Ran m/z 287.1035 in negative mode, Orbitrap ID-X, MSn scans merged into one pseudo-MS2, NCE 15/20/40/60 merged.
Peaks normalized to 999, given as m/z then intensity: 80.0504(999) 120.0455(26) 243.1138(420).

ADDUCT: [M-H]-
CANDIDATE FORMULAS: C15H16N2O4 (-0.8 ppm), C8H13FN8O3 (+4.6 ppm), C12H17FN2O5 (-4.8 ppm); 17 CHNOPSFCl formulas within 5 ppm
FORMULA: C15H16N2O4
SMILES: COc1ccc(C(NC(=O)c2c[nH]cc2C)C(=O)O)cc1
